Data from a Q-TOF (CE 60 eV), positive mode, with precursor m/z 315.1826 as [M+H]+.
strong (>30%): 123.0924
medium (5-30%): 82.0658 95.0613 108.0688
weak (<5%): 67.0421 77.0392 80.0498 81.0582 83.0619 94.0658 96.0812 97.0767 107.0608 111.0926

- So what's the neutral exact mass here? 314.1743
- Parent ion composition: C17H23N4O2+
- Identify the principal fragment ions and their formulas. 123.0924 C7H11N2+, 108.0688 C6H8N2+, 97.0767 C5H9N2+, 95.0613 C5H7N2+, 80.0498 C5H6N+
- What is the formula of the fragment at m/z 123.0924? C7H11N2+
- Product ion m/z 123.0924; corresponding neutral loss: C10H12N2O2
- From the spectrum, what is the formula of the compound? C17H22N4O2
- Hydrogen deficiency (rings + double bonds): 9
- Substructure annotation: methoxy, aniline nitrogen, benzene ring, pyrazole
- What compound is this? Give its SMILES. CCc1nn(C)cc1CNc1nc2cc(CCOC)ccc2o1
